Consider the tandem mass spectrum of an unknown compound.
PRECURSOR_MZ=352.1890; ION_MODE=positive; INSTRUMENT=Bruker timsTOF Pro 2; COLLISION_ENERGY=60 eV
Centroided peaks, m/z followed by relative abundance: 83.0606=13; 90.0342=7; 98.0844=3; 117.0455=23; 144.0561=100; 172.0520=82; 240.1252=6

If [M+H]+ is correct, the neutral compound is 352.1890 - 1.0073 = 351.1817 Da.
Elemental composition C18H21N7O (+2.7 ppm, RDBE 12), picked from 38 formulas within 10 ppm.
Reading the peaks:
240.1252 C13H14N5+, loss of C5H8N2O
172.0520 C9H6N3O+, loss of C9H16N4
144.0561 C8H6N3+, loss of C10H16N4O
117.0455 C7H5N2+, loss of C11H17N5O
98.0844 C5H10N2+, loss of C13H12N5O
90.0342 C6H4N+, loss of C12H18N6O
83.0606 C4H7N2+, loss of C14H15N5O
Pieces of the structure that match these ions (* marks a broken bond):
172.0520 *C(=O)c1ccc(-c2ncn[nH]2)cc1
144.0561 *c1ccc(-c2ncn[nH]2)cc1
98.0844 *C1CN(*)CCN1C
83.0606 *c1nccn1C
It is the C18H21N7O compound drawn as Cn1ccnc1C1CN(C(=O)c2ccc(-c3ncn[nH]3)cc2)CCN1C.
